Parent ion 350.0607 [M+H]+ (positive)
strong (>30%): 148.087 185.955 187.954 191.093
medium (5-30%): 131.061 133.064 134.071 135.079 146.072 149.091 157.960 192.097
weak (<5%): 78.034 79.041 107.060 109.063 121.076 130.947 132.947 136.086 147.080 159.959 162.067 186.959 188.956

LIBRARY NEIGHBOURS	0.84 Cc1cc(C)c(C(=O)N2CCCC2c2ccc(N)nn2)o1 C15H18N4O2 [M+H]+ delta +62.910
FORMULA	C14H16BrN5O
GROUPS	amide, pyrrolidine, aryl bromide
NAME	6-[1-(4-bromo-1-methyl-1H-pyrrole-2-carbonyl)pyrrolidin-2-yl]pyridazin-3-amine
SMILES	Cn1cc(Br)cc1C(=O)N1CCCC1c1ccc(N)nn1
INSTRUMENT	Bruker timsTOF Pro 2
COLLISION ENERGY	40 eV
CCS	173.9
